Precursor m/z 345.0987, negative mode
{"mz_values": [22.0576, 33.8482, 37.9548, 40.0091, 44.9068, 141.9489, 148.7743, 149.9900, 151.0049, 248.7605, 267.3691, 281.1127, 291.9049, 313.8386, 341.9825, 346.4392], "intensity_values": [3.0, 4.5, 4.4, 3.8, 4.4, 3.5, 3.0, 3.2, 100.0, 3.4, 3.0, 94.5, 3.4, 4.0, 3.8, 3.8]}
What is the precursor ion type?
[M-H]-
Formula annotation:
C14H15ClN8O
SMILES:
c1(Cl)cc(-n2cnnn2)ccc1C(=O)NCc1nnc(C(C)C)[nH]1
Common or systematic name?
2-chloro-N-{[5-(propan-2-yl)-4H-1,2,4-triazol-3-yl]methyl}-4-(1H-1,2,3,4-tetrazol-1-yl)benzamide
Which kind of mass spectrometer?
Bruker timsTOF Pro 2
CE:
stepped 20/40/60 eV
CCS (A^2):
204.8
